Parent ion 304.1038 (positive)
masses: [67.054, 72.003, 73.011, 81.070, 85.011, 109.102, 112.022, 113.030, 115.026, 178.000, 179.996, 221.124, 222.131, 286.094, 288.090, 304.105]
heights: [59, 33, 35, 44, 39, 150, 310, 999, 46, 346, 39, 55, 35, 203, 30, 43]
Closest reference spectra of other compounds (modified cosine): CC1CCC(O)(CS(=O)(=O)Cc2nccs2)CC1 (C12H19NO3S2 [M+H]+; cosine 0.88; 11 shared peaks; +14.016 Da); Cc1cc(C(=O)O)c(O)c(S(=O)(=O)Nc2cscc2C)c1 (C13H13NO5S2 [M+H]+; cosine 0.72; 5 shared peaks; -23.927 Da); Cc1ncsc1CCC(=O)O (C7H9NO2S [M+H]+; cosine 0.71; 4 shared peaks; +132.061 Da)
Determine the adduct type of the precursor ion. [M+H]+
Which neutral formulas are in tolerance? C13H21NO3S2 (+0.8 ppm), C8H22ClN5OS2 (+3.6 ppm), C12H17NO8 (+3.7 ppm), C10H14FN5O5 (-4.5 ppm), C11H12F3N5O2 (+7.3 ppm); 42 CHNOPSFCl formulas within 10 ppm
What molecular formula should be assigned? C13H21NO3S2
What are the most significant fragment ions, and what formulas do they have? 286.094 C13H20NO2S2+; 178.000 C5H8NO2S2+; 113.030 C5H7NS+; 112.022 C5H6NS+; 109.102 C8H13+
What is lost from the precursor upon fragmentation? H2O (water) to 286.094
Suggested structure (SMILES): Cc1cnc(CS(=O)(=O)CC2(O)CCC(C)CC2)s1
MS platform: Bruker timsTOF Pro 2
Which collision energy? stepped 20/40/60 eV
CCS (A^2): 167.9
